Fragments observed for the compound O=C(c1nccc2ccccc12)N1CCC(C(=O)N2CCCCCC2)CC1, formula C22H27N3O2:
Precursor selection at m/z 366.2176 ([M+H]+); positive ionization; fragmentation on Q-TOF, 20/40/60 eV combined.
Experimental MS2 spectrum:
100.1128 5 C6H14N+
101.0395 2
128.0503 66 C9H6N+
156.0455 6 C10H6NO+
185.0715 4 C11H9N2O+
239.1189 22 C15H15N2O+
267.1137 9 C16H15N2O2+
366.2188 100 C22H28N3O2+
